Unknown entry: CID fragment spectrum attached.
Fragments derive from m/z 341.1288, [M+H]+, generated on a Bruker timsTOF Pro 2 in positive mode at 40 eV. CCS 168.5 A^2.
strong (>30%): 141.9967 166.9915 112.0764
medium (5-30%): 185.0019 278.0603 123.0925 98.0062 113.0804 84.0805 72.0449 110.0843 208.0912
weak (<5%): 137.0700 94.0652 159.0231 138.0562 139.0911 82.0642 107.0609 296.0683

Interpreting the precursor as [M+H]+ gives M = 341.1288 - 1.0073, i.e. 340.1215 Da.
Mass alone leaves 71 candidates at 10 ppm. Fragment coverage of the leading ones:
C13H18FN6O2P +0.7 ppm, 85%
C14H20N4O4S +2.9 ppm, 97%
C12H17FN8OS -4.4 ppm, 97%
C14H20F4N2OS -5.1 ppm, 87%
Fragment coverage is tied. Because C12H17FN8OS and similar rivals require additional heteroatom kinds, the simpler C14H20N4O4S is chosen (+2.9 ppm; RDBE 7).
Fragment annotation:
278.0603 C12H12N3O3S+, loss of C2H9NO
185.0019 C6H5N2O3S+, loss of C8H16N2O
166.9915 C6H3N2O2S+, loss of C8H18N2O2
141.9967 C5H4NO2S+, loss of C9H17N3O2
112.0764 C6H10NO+, loss of C8H11N3O3S
Interpreted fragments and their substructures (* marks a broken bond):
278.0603 *C(=O)c1csc(CNC(=O)C2CCN(C(*)=O)CC2)n1
185.0019 *C(=O)NCc1nc(C(=O)O)cs1
166.9915 *C(=O)NCc1nc(C(*)=O)cs1
141.9967 *Cc1nc(C(=O)O)cs1
Structure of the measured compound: 2-({[1-(dimethylcarbamoyl)piperidin-4-yl]formamido}methyl)-1,3-thiazole-4-carboxylic acid, C14H20N4O4S, CN(C)C(=O)N1CCC(C(=O)NCc2nc(C(=O)O)cs2)CC1.
